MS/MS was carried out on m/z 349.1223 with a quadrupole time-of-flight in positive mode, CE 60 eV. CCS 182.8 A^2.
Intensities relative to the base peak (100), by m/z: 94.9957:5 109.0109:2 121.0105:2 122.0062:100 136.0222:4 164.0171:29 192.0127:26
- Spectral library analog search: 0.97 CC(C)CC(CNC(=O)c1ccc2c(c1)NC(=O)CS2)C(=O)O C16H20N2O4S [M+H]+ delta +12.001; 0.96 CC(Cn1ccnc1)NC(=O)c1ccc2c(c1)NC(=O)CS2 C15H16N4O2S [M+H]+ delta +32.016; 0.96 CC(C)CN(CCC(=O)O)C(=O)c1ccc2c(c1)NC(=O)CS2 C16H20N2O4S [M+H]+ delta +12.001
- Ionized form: [M+H]+
- Candidate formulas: C17H20N2O4S (+1.9 ppm), C14H27ClF2OS2 (-2.8 ppm), C18H21O5P (+6.8 ppm), C21H12N6 (+7.7 ppm), C11H25ClN2O6S (+8.2 ppm); 91 CHNOPSFCl formulas within 10 ppm
- Top-ranked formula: C17H20N2O4S
- Structure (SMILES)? O=C(O)CCC1CCCCN1C(=O)c1ccc2c(c1)NC(=O)CS2
